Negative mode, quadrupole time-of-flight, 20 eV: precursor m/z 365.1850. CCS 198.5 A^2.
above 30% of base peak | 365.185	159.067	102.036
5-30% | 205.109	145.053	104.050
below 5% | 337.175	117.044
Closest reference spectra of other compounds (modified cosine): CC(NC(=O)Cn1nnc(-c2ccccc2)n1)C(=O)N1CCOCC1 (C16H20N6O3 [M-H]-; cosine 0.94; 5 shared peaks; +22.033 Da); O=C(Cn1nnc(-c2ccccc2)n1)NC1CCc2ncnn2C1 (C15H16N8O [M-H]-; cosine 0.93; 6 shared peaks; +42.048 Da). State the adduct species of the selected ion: [M-H]-. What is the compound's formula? C18H22N8O. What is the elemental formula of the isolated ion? C18H21N8O-. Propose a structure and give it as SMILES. CC(C)c1nc2n(n1)CC(NC(=O)Cn1nnc(-c3ccccc3)n1)CC2.
